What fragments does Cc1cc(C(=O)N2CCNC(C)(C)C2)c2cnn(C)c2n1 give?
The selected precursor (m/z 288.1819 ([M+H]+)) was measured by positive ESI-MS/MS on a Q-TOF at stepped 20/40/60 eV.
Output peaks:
92.0496 (59), 105.0451 (69), 118.0527 (35), 119.0611 (137), 120.0578 (47), 146.0719 (871), 173.0829 (42), 174.0671 (324), 217.1094 (999), 245.1404 (35), 271.1565 (630), 288.1829 (427)
Collision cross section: 177.3
